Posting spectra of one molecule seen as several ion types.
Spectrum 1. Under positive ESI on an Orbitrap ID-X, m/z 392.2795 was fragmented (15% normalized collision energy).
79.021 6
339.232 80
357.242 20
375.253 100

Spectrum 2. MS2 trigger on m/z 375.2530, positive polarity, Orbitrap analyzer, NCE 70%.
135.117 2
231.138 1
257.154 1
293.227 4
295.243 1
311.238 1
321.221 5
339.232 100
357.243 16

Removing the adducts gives 374.2457 from 392.2795 as [M+NH4]+; 374.2457 from 375.2530 as [M+H]+.
formula: C23H34O4
fragments: from the [M+NH4]+ precursor, 375.253 C23H35O4+; 357.242 C23H33O3+; 339.232 C23H31O2+
np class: Terpenoids; Steroids; Cardenolides
smiles: CC12CCC(O)CC1CCC1C2CCC2(C)C(C3=CC(=O)OC3)CCC12O
reported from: Asclepias curassavica, Calotropis procera, among others
